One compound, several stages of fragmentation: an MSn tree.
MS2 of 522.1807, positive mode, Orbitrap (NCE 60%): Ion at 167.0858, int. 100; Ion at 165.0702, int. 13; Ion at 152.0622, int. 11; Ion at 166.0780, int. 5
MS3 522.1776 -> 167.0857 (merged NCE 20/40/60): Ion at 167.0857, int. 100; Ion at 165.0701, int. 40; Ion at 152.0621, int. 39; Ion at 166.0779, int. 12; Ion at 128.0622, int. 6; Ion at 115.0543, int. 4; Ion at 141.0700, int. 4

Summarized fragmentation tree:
C28H29ClN3O5+ -(C15H18ClN3O5)-> C13H11+
Question: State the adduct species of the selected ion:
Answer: [M+H]+
Question: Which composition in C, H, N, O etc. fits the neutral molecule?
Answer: C28H28ClN3O5
Question: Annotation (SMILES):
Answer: O=C(COCC(=O)N1CCN(C(c2ccccc2)c2ccccc2)CC1)Nc1ccc(Cl)cc1C(=O)O
